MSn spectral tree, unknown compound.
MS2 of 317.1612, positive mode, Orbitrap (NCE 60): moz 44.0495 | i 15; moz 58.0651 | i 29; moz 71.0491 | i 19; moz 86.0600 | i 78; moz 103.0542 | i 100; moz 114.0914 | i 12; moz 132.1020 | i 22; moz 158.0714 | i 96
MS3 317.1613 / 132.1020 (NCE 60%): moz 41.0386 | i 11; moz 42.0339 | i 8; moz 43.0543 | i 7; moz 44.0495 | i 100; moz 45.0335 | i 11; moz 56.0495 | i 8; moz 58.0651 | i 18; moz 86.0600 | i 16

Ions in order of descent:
C16H21N4O3+, minus C10H7N3O gives C6H14NO2+
adduct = [M+H]+
formula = C16H20N4O3
smiles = n1(-c2ccccc2)ncc(CC(=O)N2CCOCC2CCO)n1
